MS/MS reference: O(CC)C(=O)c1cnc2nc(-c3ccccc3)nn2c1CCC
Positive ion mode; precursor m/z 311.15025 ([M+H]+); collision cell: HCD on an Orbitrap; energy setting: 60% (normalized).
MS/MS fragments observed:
S, > 30 %	210.09024 283.11948 [C15H15N4O2+]
M, 5–30 %	94.06509 95.04909 119.06042 122.06008 144.05583 [C8H6N3+] 209.08256 [C12H9N4+] 242.08006 247.09814 [C15H11N4+] 254.07996 [C13H10N4O2+] 265.10867 [C15H13N4O+]
